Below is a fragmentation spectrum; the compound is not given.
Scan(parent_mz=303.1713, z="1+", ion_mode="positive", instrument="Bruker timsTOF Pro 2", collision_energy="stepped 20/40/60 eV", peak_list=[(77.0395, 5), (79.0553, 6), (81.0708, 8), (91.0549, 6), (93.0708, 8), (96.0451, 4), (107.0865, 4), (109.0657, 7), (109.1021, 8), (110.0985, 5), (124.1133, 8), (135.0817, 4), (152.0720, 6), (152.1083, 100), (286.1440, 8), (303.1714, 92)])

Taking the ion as [M+H]+, the neutral mass is 303.1713 - 1.0073 = 302.1640 Da.
Candidates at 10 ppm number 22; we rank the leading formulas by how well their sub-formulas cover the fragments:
C14H23FN2O4 -0.5 ppm, 93%
C17H22N2O3 +3.2 ppm, 93%
C11H23N6O2P +6.7 ppm, 93%
C14H26N2O3S -7.9 ppm, 93%
C10H19FN8O2 +8.4 ppm, 93%
Tied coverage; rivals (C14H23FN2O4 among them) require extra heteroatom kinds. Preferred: C17H22N2O3, +3.2 ppm, RDBE 8.
What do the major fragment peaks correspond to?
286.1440 C17H20NO3+, loss of ammonia (H3N)
152.1083 C9H14NO+, loss of C8H9NO2
152.0720 C8H10NO2+, loss of C9H13NO
124.1133 C8H14N+, loss of C9H9NO3
109.1021 C8H13+, loss of C9H10N2O3
109.0657 C7H9O+, loss of C10H14N2O2
93.0708 C7H9+, loss of C10H14N2O3
81.0708 C6H9+, loss of C11H14N2O3
79.0553 C6H7+, loss of C11H16N2O3
Matched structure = 2-{8-azabicyclo[3.2.1]octan-3-yl}-N-(2,3-dihydro-1,4-benzodioxin-5-yl)acetamide, C17H22N2O3, O=C(CC1CC2CCC(C1)N2)Nc1cccc2c1OCCO2
